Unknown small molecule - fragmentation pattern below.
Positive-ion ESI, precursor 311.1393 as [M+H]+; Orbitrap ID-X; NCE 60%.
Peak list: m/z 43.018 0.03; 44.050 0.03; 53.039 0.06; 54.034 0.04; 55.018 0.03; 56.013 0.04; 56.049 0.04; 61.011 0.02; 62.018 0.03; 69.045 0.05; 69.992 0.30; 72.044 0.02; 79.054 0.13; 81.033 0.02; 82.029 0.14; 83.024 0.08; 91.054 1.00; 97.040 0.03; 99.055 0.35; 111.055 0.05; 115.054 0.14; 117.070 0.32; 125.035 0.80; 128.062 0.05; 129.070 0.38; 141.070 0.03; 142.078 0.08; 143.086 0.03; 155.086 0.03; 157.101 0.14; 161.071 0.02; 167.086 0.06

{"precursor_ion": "C18H19N2O3+", "fragments": "129.070 C10H9+, 125.035 C5H5N2O2+, 117.070 C9H9+, 99.055 C4H7N2O+, 91.054 C7H7+", "diagnostic_ions": "91.054 = benzyl/tropylium", "formula": "C18H18N2O3", "rdbe": "11", "groups": "imide, benzene ring", "smiles": "Cc1cc(N2C(=O)C3CCC(c4ccccc4)CC3C2=O)no1"}
